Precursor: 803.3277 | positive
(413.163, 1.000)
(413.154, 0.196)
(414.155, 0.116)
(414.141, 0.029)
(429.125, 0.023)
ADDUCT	[2M+Na]+
FORMULA	C22H22N4O3
RDBE	14
INSTRUMENT	Bruker timsTOF Pro 2
COLLISION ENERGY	20 eV
CCS	283.0
